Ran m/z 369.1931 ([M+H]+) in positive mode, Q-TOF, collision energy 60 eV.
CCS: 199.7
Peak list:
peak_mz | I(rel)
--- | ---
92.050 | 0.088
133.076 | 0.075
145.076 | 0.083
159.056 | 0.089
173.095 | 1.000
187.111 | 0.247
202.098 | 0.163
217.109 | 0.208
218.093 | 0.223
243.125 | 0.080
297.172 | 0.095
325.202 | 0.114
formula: C20H24N4O3
smiles: C1C2CCCCC2N(C(=O)c2ccc(-n3nc(C)nc3C)cc2)C1C(=O)O
